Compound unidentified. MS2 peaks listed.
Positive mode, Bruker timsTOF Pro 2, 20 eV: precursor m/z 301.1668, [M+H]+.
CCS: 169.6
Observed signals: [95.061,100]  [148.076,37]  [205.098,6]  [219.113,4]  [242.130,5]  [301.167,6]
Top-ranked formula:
C16H20N4O2
Please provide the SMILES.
CN(Cc1cnn(C)c1)C(=O)C1NCCOc2ccccc21
